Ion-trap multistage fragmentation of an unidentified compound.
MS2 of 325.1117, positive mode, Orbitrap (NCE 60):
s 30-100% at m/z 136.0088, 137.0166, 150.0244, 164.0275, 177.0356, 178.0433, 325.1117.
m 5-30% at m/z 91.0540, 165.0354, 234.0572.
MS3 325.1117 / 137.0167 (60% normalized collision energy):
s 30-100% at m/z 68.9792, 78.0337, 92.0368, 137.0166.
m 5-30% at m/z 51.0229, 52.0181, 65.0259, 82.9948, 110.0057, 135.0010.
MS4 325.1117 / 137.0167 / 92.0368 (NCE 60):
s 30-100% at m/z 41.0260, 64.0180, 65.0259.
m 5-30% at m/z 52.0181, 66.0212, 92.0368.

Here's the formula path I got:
C17H17N4OS+, minus C11H12N2O gives C6H5N2S+, minus CHS gives C5H4N2+
1. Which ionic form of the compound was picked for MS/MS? [M+H]+
2. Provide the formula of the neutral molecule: C17H16N4OS
3. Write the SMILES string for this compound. O=C1CN(c2nc3cnccc3s2)CCN1Cc1ccccc1
